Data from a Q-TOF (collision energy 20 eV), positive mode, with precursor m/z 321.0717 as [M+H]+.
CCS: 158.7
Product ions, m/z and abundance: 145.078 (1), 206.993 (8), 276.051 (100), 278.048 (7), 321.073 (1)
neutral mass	320.0642
formula	C12H14F2N2O4S
neutral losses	CH3NO (formamide (or NH3 + CO)) to 276.051
groups	amide; sulfonamide; benzene ring; pyrrolidine
smiles	NC(=O)C1CCCN1S(=O)(=O)c1ccccc1OC(F)F
